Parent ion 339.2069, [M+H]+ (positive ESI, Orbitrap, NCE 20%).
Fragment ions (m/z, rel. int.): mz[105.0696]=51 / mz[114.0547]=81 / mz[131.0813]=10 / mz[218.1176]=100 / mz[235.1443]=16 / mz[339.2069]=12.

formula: C21H26N2O2
smiles: CC(NC(=O)CCCC(=O)NC(C)c1ccccc1)c1ccccc1
